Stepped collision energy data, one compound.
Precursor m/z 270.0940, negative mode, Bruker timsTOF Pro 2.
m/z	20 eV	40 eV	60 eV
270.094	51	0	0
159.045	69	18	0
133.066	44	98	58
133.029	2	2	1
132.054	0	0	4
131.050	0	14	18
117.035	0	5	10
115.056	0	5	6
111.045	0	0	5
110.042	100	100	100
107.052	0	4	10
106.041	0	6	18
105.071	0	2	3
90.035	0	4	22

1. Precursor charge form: [M-H]-
2. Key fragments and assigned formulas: 159.045 C10H7O2-; 133.066 C9H9O-; 131.050 C9H7O-; 117.035 C8H5O-; 110.042 C6H5FN-; 106.041 C7H6O-; 90.035 C6H4N-
3. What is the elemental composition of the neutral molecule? C16H14FNO2
4. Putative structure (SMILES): Fc1ccc(NC(=O)C2CCOc3ccccc32)cc1
